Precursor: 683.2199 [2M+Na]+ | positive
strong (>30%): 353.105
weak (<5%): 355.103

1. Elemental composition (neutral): C16H18N4O2S
2. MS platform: Bruker timsTOF Pro 2
3. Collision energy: stepped 20/40/60 eV
4. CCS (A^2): 245.5
